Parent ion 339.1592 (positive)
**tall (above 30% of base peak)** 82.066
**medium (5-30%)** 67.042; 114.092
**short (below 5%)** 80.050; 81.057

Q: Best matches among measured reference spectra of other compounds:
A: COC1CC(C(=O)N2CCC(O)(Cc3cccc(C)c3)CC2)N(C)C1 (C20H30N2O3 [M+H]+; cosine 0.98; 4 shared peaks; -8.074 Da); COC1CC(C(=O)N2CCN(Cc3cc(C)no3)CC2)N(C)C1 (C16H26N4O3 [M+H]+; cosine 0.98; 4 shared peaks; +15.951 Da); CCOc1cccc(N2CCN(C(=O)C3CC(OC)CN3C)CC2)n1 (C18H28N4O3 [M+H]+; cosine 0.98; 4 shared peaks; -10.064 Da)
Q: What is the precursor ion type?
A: [M+H]+
Q: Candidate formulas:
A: C8H21F3N6O5 (-1.9 ppm), C16H23ClN4O2 (+2.9 ppm), C16H22F4O3 (+4.2 ppm); 53 CHNOPSFCl formulas within 10 ppm
Q: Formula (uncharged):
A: C16H23ClN4O2
Q: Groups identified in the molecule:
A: amide; methoxy; tertiary amine; pyridine; piperazine; pyrrolidine; aryl chloride
Q: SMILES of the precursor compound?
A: COC1CC(C(=O)N2CCN(c3ncccc3Cl)CC2)N(C)C1
Q: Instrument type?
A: Bruker timsTOF Pro 2
Q: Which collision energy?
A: 60 eV
Q: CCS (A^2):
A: 182.2
